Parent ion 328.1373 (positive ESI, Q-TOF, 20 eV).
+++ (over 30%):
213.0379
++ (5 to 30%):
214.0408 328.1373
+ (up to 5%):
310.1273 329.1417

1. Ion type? [M+H]+
2. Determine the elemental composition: C19H21NO2S
3. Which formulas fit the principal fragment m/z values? 213.0379 C13H9OS+
4. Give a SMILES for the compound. C=CCC(CO)CNC(=O)c1cc2c(s1)-c1ccccc1CC2
5. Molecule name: N-[3-hydroxy-2-(prop-2-en-1-yl)propyl]-4H,5H-naphtho[1,2-b]thiophene-2-carboxamide
